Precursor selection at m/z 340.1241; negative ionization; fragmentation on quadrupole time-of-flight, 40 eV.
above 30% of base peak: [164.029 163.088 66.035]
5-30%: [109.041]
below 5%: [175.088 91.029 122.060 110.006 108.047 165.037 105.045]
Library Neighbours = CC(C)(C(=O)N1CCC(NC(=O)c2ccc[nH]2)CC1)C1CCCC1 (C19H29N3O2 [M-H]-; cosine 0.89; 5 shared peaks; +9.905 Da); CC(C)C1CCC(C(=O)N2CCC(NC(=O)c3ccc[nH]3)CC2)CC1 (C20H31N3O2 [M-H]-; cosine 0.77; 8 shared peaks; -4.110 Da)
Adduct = [M-H]-
Neutral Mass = 341.1310
Candidate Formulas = C17H19N5OS (+1.0 ppm), C9H20F5N5OS (+1.5 ppm), C16H21ClFN3O2 (+2.2 ppm), C15H21FN3O3P (+2.7 ppm); 54 CHNOPSFCl formulas within 10 ppm
Formula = C17H19N5OS
Name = N-(1-{6-methylthieno[2,3-d]pyrimidin-4-yl}piperidin-4-yl)-1H-pyrrole-2-carboxamide
Smiles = Cc1cc2c(N3CCC(NC(=O)c4ccc[nH]4)CC3)ncnc2s1
